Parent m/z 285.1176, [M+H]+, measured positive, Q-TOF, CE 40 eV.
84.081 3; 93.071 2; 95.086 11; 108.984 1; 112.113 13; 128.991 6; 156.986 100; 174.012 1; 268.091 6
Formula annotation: C14H18ClFN2O. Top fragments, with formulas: 268.091 C14H16ClFNO+; 156.986 C7H3ClFO+; 128.991 C6H3ClF+; 112.113 C7H14N+; 95.086 C7H11+. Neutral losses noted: H3N (ammonia) to 268.091. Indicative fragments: 84.081 = tetrahydropyridinium (piperidine type). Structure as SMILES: CC(N)C1CCCCN1C(=O)c1ccc(Cl)cc1F. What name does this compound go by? 1-[1-(4-chloro-2-fluorobenzoyl)piperidin-2-yl]ethan-1-amine.
